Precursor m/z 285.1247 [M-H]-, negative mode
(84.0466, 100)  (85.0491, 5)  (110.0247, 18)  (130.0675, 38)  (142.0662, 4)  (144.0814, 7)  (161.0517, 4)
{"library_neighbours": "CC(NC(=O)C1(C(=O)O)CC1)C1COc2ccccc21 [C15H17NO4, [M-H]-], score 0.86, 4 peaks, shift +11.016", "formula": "C16H18N2O3", "precursor_ion": "C16H17N2O3-", "fragments": "144.0814 C10H10N-; 142.0662 C10H8N-; 130.0675 C9H8N-; 110.0247 C5H4NO2-; 84.0466 C4H6NO-", "smiles": "Cc1cccc2[nH]cc(CCNC(=O)C3CC3C(=O)O)c12", "instrument": "Bruker timsTOF Pro 2", "collision_energy": "60 eV", "ccs": "164.0"}
